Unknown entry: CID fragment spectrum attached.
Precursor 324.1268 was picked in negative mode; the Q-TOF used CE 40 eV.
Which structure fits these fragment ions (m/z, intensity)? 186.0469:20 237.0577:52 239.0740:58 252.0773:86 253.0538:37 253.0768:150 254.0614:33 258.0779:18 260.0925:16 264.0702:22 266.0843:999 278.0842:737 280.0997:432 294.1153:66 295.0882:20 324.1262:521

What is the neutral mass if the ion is [M-H]-? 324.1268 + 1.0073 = 325.1341 Da.
Candidates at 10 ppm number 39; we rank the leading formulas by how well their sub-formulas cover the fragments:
C11H24ClN5O2S +0.5 ppm, 97%
C13H25Cl2N3O2 +5.2 ppm, 97%
C17H16FN5O +0.6 ppm, 96%
Equal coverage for C17H16FN5O and C13H25Cl2N3O2 in the MS/MS; the formula we report is C17H16FN5O (+0.6 ppm, RDBE 12).
Main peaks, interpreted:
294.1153 C16H13FN5-, loss of formaldehyde (CH2O)
280.0997 C15H11FN5-, loss of C2H4O
278.0842 C15H9FN5-, loss of C2H6O
266.0843 C14H9FN5-, loss of C3H6O
239.0740 C13H8FN4-, loss of C4H7NO
237.0577 C13H6FN4-, loss of morpholine (C4H9NO)
What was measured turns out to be Fc1cccc2c(Nc3ccc(N4CCOCC4)nc3)ncnc12, i.e. C17H16FN5O.
